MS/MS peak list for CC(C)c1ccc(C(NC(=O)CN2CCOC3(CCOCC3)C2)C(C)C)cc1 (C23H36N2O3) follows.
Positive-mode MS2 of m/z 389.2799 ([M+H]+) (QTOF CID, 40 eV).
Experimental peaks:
ABUNDANT [> 30 %]: m/z 133.1020 [C10H13+]	170.1185 [C9H16NO2+]	175.1490 [C13H19+]
LESS ABUNDANT [5–30 %]: m/z 91.0554 [C7H7+]	97.0660 [C6H9O+]	105.0707 [C8H9+]	147.1175
LOW ABUNDANCE [≤ 5 %]: m/z 101.0719 [C4H9N2O+]
